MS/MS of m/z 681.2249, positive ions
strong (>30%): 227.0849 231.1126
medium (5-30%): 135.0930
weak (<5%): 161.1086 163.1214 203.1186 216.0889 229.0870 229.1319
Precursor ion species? [2M+H]+. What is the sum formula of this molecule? C15H20N2O5S. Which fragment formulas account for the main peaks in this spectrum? 231.1126 C13H15N2O2+, 227.0849 C10H15N2O2S+, 135.0930 C8H11N2+. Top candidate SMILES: C1CN(c2cc(NC(=O)C(C)(C)C(=O)O)ccc2C)S(=O)(=O)C1. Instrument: Bruker timsTOF Pro 2. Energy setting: 60 eV. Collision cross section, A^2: 237.0.
